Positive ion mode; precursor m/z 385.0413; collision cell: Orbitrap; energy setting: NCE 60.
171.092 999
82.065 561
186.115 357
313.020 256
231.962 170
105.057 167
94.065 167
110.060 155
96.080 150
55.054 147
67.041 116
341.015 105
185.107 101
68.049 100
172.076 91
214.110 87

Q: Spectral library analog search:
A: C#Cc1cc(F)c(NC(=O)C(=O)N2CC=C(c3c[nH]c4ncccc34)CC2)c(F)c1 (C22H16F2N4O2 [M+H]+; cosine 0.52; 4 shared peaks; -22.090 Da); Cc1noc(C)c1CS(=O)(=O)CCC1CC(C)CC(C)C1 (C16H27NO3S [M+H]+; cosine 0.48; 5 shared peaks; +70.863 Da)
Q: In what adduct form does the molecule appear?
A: [M+H]+
Q: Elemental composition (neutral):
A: C15H17IN2O2
Q: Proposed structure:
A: C1(=O)C(N2CCOCC2)=CCCN1c1ccc(I)cc1
